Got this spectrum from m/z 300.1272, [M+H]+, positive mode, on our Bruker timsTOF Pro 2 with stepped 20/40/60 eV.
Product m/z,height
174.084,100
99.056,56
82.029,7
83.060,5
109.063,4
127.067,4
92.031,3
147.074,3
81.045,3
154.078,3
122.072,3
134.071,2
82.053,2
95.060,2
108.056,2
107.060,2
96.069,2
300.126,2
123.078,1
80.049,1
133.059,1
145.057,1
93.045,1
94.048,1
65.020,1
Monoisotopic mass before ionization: 299.1194
What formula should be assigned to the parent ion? C12H16F2N5O2+
Peak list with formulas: 174.084 C7H10F2N3+; 99.056 C4H7N2O+; 83.060 C4H7N2+; 82.029 C4H4NO+
Determine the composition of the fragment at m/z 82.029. C4H4NO+
Which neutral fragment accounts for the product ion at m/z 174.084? C5H6N2O2
Q: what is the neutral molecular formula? C12H15F2N5O2
Total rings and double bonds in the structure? 7
Substructures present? amide; aniline nitrogen; pyrazole
Proposed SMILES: Cc1cc(NC(=O)C(C)Nc2cnn(CC(F)F)c2)on1
What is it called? 2-{[1-(2,2-difluoroethyl)-1H-pyrazol-4-yl]amino}-N-(3-methyl-1,2-oxazol-5-yl)propanamide
